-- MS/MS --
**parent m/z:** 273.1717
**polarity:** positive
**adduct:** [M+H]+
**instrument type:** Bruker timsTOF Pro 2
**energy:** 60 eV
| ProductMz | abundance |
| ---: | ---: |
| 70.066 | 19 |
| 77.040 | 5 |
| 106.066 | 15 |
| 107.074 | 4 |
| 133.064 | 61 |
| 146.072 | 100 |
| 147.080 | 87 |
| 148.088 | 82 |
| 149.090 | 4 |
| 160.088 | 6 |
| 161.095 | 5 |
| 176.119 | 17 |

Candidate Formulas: C7H22ClFN8 (+1.6 ppm), C15H20N4O (+2.6 ppm), C13H25N2O2P (-3.5 ppm), C9H22F2N4O3 (-5.8 ppm), C14H24O5 (+7.5 ppm); 11 CHNOPSFCl formulas within 10 ppm
Formula: C15H20N4O
Fragments: 148.088 C8H10N3+, 146.072 C8H8N3+, 70.066 C4H8N+
Diagnostic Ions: 77.040 = phenyl; 70.066 = pyrrolinium (proline/pyrrolidine immonium)
Groups: amide; secondary amine; benzene ring; pyrrolidine; imidazole
Name: N-(1-ethyl-5-methyl-1H-1,3-benzodiazol-2-yl)pyrrolidine-2-carboxamide
Smiles: O=C(Nc1nc2cc(C)ccc2n1CC)C1CCCN1
